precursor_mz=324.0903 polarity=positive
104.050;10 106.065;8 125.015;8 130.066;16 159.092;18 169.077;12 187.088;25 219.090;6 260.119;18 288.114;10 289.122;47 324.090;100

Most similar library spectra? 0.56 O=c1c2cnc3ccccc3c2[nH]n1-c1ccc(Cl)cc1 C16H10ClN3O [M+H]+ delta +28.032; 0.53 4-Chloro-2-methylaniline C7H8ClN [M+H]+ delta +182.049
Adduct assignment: [M+H-CH3OH]+
Possible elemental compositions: C19H18ClN3O2 (+1.4 ppm), C10H22N5O5PS (+3.7 ppm), C17H14F5N3 (-4.4 ppm), C11H23Cl2N7S (-5.7 ppm), C11H15FN9O2P (+6.2 ppm); 83 CHNOPSFCl formulas within 10 ppm
Composition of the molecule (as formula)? C19H18ClN3O2
Annotated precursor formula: C18H15ClN3O+
Rings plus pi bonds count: 12
Anyone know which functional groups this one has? amide; methoxy; benzene ring; pyrazole; aryl chloride
Annotated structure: COCc1cccc(NC(=O)c2n[nH]c(-c3ccc(Cl)cc3)c2C)c1
Instrument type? Bruker timsTOF Pro 2
Energy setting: 20/40/60 eV combined
CCS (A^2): 193.7
